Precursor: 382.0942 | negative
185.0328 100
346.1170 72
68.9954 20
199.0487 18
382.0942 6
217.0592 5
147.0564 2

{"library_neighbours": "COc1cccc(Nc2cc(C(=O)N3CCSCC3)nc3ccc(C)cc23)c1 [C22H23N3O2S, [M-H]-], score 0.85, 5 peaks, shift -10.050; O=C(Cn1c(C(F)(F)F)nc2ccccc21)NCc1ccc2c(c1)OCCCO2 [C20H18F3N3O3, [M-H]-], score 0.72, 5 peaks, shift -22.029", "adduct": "[M+Cl]-", "candidate_formulas": "C10H18ClF4N7 (-0.1 ppm), C12H24ClF2N3O2S (+0.6 ppm), C18H16F3N3O (+0.7 ppm), C8H14F5N9O (+1.9 ppm), C15H23ClFN3OS (+3.9 ppm); 36 CHNOPSFCl formulas within 5 ppm", "formula": "C18H16F3N3O", "precursor_ion": "C18H16ClF3N3O-", "smiles": "Cc1cc(C)cc(NC(=O)Cn2c(C(F)(F)F)nc3ccccc32)c1", "instrument": "Orbitrap ID-X, MSn scans merged into one pseudo-MS2", "collision_energy": "merged NCE 15/20/40/60"}
